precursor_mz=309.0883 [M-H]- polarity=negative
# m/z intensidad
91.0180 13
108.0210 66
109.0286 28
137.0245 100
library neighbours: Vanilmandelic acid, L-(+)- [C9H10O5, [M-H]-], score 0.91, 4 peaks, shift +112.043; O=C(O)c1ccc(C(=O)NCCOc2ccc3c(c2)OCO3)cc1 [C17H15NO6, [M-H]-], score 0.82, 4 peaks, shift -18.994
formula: C17H14N2O4
groups: amide; nitrile; benzene ring
smiles: N#Cc1cccc(C(=O)NCCOc2ccc3c(c2)OCO3)c1
instrument: Bruker timsTOF Pro 2
collision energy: 20/40/60 eV combined
ccs: 186.6
